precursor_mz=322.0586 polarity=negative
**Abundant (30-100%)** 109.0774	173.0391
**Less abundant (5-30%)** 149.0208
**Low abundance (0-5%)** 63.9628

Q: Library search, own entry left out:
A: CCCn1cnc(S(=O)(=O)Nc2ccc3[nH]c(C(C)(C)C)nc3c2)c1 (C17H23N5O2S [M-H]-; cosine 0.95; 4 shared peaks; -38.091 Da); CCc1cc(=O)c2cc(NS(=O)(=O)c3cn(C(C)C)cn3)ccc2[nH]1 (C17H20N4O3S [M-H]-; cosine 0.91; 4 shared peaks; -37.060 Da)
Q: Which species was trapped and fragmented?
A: [M-H]-
Q: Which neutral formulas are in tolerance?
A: C10H12F3N5O2S (-1.6 ppm), C9H19F2NO5S2 (-4.3 ppm), C10H15F2N5OS2 (-8.5 ppm); 72 CHNOPSFCl formulas within 10 ppm
Q: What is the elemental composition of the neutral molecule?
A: C10H12F3N5O2S
Q: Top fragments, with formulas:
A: 173.0391 C6H9N2O2S-; 109.0774 C6H9N2-; 63.9628 O2S-
Q: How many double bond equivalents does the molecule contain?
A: 6
Q: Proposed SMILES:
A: CCn1cc(S(=O)(=O)Nc2c[nH]nc2C(F)(F)F)nc1C
Q: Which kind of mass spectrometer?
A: Bruker timsTOF Pro 2
Q: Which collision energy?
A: 40 eV
Q: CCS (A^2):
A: 158.1
